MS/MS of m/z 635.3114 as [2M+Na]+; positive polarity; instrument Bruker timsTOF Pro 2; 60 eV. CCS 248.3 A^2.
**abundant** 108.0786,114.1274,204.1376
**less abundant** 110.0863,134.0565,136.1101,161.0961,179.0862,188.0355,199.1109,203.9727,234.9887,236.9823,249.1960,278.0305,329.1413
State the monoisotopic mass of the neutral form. 306.1613
Formula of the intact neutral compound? C13H26N2O4S
Sum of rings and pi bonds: 2
What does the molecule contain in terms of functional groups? carboxylic acid; sulfonamide
Predicted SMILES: CCC(C)C(NS(=O)(=O)N(C)C1CCCCC1)C(=O)O
